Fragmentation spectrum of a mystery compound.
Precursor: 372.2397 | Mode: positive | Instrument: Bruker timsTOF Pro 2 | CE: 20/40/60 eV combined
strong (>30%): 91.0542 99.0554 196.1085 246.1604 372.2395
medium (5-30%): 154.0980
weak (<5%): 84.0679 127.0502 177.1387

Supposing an [M+H]+ ion, M works out to 372.2397 - 1.0073 = 371.2324 Da.
Formula: C20H29N5O2, +0.8 ppm, RDBE 9 (one of 29 candidates at 10 ppm).
Fragment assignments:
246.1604 C14H20N3O+, loss of C6H10N2O
196.1085 C9H14N3O2+, loss of C11H16N2
177.1387 C11H17N2+, loss of C9H13N3O2
154.0980 C7H12N3O+, loss of C13H18N2O
127.0502 C5H7N2O2+, loss of C15H23N3
99.0554 C4H7N2O+, loss of C16H23N3O
91.0542 C7H7+, loss of C13H23N5O2; benzyl/tropylium
Taken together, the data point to O=C(NCCN1CCN(Cc2ccccc2)CC1)N1CC(=O)N(C2CC2)C1 (C20H29N5O2).
